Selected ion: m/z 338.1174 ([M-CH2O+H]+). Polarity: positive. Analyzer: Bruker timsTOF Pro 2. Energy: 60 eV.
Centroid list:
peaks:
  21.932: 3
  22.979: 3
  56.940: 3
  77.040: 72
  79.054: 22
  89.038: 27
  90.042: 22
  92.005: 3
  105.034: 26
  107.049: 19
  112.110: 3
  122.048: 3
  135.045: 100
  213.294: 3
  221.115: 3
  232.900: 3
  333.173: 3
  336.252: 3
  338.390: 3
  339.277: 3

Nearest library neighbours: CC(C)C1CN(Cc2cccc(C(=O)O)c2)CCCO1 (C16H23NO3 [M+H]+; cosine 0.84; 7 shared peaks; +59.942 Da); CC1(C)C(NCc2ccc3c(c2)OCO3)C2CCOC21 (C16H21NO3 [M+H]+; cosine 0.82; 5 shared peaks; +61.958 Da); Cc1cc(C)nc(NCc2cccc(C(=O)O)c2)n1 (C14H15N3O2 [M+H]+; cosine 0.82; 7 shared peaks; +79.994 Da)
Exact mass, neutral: 367.1202
Formula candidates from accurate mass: C16H21N3O5S (+1.4 ppm), C11H19ClF5N5O (+2.3 ppm), C15H26ClNO5S (-3.6 ppm), C21H21NO3S (-9.6 ppm), C12H23FN5O3PS (-9.9 ppm); 101 CHNOPSFCl formulas within 10 ppm
What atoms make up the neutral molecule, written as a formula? C16H21N3O5S
What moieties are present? carboxylic acid, methoxy, sulfonamide, benzene ring, pyrazole
Structural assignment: COCCn1nc(C)c(NS(=O)(=O)c2ccc(C(=O)O)cc2C)c1C
